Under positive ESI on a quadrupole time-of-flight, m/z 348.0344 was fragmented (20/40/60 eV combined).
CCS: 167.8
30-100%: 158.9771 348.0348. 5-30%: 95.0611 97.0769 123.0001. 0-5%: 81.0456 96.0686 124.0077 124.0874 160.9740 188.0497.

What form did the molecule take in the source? [M+H]+
Molecular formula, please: C13H15Cl2N3O2S
Contained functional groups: sulfonamide, benzene ring, pyrazole, aryl chloride
SMILES: Cc1cnn(C)c1S(=O)(=O)N(C)Cc1cc(Cl)cc(Cl)c1
